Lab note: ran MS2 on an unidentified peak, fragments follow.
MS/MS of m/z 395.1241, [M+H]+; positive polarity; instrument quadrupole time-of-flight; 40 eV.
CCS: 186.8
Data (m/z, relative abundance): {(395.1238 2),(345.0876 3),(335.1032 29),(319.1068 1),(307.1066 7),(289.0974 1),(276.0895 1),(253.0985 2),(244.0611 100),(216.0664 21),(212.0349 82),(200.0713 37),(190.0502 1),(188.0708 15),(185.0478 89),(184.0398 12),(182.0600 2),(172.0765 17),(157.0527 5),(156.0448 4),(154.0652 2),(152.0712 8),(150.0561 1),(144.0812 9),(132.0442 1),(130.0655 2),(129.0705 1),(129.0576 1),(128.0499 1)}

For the [M+H]+ case the neutral comes to 395.1241 - 1.0073 = 394.1168 Da.
Filtering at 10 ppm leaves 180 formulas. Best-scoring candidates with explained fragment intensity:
C21H18N2O6 +0.9 ppm, 99%
C14H18N8O4S -0.9 ppm, 99%
C18H19FN2O7 -2.0 ppm, 99%
Equal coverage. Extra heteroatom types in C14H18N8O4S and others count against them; C21H18N2O6 stands (+0.9 ppm, RDBE 14).
Given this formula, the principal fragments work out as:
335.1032 C19H15N2O4+, loss of C2H4O2
244.0611 C13H10NO4+, loss of C8H9NO2
212.0349 C12H6NO3+, loss of C9H13NO3
200.0713 C12H10NO2+, loss of C9H9NO4
185.0478 C11H7NO2+, loss of C10H12NO4
Give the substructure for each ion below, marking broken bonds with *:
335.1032 *C12CCC(=O)N1c1ccccc1C(=O)N2c1ccc2c(c1)OCCO2
244.0611 *C(=O)c1ccccc1N1C(=O)CCC1(*)C(=O)OC
The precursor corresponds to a C21H18N2O6 species with structure COC(=O)C12CCC(=O)N1c1ccccc1C(=O)N2c1ccc2c(c1)OCCO2.
